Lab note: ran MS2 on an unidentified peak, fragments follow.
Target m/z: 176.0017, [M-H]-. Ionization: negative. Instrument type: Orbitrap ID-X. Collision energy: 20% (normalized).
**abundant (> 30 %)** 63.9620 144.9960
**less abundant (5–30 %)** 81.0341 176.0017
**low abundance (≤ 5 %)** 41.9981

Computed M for [M-H]-: 176.0017 + 1.0073 = 177.0090
3 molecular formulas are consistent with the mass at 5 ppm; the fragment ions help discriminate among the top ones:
C8H4ClN3 -2.3 ppm, 0%
C5H7NO4S -3.4 ppm, 100%
C6H8FNS2 +4.3 ppm, 0%
Note: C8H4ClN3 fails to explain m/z 63.9620, but C5H7NO4S accounts for it as O2S-.
Scoring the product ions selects C5H7NO4S (mass error -3.4 ppm, RDBE 3).
Diagnostic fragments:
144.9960 C5H5O3S-, loss of HNO
81.0341 C5H5O-, loss of HNO3S
63.9620 O2S-, loss of C5H6NO2
Fragments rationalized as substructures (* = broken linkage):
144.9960 *S(=O)(=O)c1ccc(C)o1
81.0341 *c1ccc(C)o1
So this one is Cimlanod, C5H7NO4S, with SMILES Cc1ccc(S(=O)(=O)NO)o1.
